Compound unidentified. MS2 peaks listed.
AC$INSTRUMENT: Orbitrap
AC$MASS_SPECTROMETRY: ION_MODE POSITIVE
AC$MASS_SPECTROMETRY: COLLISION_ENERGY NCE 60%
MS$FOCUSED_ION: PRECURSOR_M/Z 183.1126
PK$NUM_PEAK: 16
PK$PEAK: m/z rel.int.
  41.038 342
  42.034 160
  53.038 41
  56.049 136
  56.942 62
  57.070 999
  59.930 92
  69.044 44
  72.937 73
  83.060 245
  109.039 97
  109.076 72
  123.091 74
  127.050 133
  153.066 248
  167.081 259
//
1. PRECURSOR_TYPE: [M+H]+
2. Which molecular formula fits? C9H14N2O2
3. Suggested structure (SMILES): Cn1nc(C(C)(C)C)cc1C(=O)O
